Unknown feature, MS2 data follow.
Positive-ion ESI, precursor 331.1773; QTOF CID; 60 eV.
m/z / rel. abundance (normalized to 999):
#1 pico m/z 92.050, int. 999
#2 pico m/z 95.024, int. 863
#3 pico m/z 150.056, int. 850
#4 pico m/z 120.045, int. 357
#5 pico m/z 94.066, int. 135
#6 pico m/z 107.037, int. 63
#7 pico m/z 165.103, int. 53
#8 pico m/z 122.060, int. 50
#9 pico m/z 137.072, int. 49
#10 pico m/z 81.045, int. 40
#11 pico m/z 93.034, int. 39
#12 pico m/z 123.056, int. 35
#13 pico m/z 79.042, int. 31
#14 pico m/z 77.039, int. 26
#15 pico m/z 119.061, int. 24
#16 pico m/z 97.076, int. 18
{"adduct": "[M+H]+", "formula": "C17H22N4O3", "smiles": "C1(c2ccnn2CC)OCCC1NC(=O)c1ccc(C)nc1OC"}
